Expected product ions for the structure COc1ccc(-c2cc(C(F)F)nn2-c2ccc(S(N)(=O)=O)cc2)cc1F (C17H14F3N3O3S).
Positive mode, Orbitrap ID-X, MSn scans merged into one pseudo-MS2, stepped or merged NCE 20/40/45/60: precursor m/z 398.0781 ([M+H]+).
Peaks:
**intermediate (5 to 30%)** 123.0010, 255.0721, 151.0553, 65.0384, 303.0736 [C16H10F3N2O+], 75.0228 [C6H3+], 68.9792
**dominant (over 30%)** 150.0119, 398.0808, 378.0717 [C17H14F2N3O3S+], 68.0368, 283.0677 [C16H9F2N2O+]
